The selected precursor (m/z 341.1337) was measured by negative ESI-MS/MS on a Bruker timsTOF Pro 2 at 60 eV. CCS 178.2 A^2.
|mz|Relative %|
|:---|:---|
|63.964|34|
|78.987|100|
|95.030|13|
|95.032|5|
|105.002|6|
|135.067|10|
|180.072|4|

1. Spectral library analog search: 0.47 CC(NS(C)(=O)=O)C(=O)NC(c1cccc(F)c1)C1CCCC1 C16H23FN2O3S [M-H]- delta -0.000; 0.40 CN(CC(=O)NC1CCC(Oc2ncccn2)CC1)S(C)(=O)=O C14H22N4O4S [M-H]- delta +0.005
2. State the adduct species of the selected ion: [M-H]-
3. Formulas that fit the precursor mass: C19H19F5 (+0.8 ppm), C16H23FN2O3S (-1.1 ppm), C14H17F3N6O (-1.8 ppm), C16H26ClF3S (+4.1 ppm), C16H26N2O2S2 (-7.6 ppm); 66 CHNOPSFCl formulas within 10 ppm
4. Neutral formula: C16H23FN2O3S
5. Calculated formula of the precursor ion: C16H22FN2O3S-
6. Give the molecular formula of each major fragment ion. 105.002 C3H5O2S-; 95.030 C6H4F-; 78.987 CH3O2S-; 63.964 O2S-
7. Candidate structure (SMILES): CC(C)C(NC(=O)CN1CCS(=O)(=O)CC1)c1ccc(F)cc1
